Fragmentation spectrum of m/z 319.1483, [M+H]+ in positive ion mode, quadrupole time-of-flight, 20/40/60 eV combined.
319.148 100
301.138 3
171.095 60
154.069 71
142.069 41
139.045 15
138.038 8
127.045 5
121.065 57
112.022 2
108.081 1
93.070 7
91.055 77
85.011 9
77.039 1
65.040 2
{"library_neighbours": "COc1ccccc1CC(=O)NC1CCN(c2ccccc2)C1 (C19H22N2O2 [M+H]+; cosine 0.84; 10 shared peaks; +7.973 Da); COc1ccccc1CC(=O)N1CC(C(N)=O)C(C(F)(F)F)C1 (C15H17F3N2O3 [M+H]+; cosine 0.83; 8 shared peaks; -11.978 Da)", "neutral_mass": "318.1402", "candidate_formulas": "C14H23FN2O3S (-1.0 ppm), C17H22N2O2S (+2.6 ppm), C22H19FO (-3.0 ppm); 46 CHNOPSFCl formulas within 10 ppm", "formula": "C17H22N2O2S", "fragments": "171.095 C8H15N2S+, 154.069 C8H12NS+, 91.055 C7H7+", "diagnostic_ions": "91.055 = benzyl/tropylium", "smiles": "O(C)c1ccccc1CC(=O)NCCc1csc(C(C)C)n1"}
